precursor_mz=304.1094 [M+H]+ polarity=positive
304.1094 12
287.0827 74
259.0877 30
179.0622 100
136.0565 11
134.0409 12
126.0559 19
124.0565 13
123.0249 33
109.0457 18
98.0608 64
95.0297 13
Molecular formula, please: C15H14FN3O3. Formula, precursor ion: C15H15FN3O3+. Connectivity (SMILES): NC(=O)C1CCC1C(=O)Nc1cc(-c2ccc(F)cc2)on1. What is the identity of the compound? N1-[5-(4-fluorophenyl)-1,2-oxazol-3-yl]cyclobutane-1,2-dicarboxamide. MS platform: Bruker timsTOF Pro 2. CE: 20/40/60 eV combined. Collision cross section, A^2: 168.5.
